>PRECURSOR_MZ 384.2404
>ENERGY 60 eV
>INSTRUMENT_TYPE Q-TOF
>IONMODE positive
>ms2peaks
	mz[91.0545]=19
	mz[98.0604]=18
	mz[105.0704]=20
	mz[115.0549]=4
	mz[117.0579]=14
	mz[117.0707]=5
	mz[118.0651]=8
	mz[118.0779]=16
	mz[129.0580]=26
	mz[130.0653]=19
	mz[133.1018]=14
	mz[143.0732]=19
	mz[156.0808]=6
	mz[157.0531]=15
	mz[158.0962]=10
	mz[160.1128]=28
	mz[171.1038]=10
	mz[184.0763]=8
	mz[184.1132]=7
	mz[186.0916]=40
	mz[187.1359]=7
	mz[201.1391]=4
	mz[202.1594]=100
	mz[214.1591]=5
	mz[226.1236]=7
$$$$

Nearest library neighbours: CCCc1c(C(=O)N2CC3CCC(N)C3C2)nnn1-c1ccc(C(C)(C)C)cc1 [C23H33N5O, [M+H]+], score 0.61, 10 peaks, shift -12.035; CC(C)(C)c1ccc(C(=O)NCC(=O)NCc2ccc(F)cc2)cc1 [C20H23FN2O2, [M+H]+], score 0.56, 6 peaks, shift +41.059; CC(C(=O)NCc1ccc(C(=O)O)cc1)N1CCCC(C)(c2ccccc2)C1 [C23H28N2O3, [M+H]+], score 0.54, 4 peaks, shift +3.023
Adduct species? [M+H]+
Possible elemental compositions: C21H29N5O2 (+2.6 ppm), C16H29F4N5O (+6.0 ppm), C18H30F5N3 (-7.5 ppm); 35 CHNOPSFCl formulas within 10 ppm
Proposed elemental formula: C21H29N5O2
In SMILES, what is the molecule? CCCc1c(C(=O)NC2CCN(C)C2=O)nnn1-c1ccc(C(C)(C)C)cc1
